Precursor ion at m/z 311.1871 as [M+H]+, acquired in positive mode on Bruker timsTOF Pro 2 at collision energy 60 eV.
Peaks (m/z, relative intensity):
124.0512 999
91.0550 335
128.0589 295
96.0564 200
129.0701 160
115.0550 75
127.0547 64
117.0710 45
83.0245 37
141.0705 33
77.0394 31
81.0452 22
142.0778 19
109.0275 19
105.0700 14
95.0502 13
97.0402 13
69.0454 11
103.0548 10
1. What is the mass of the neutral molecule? 310.1794
2. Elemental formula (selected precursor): C18H23N4O+
3. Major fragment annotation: 124.0512 C5H6N3O+, 96.0564 C4H6N3+, 91.0550 C7H7+
4. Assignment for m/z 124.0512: C5H6N3O+
5. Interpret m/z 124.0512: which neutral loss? C13H17N
6. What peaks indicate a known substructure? 91.0550 = benzyl/tropylium; 77.0394 = phenyl
7. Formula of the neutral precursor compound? C18H22N4O
8. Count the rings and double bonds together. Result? 10
9. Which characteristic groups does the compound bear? urea, benzene ring, pyrrolidine, pyrazole
10. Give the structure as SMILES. Cn1nccc1NC(=O)N1CC(c2ccccc2)C2(CCC2)C1
